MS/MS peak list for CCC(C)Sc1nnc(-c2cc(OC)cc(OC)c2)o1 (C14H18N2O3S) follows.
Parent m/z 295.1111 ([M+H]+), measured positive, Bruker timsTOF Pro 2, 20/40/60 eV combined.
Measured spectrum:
(77.0394, 6) [C6H5+] (122.0370, 20) [C7H6O2+] (137.0604, 13) [C8H9O2+] (163.0636, 13) (165.0556, 21) (196.0436, 20) (239.0493, 100) [C10H11N2O3S+] (295.1121, 9) [C14H19N2O3S+]
Collision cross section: 171.5
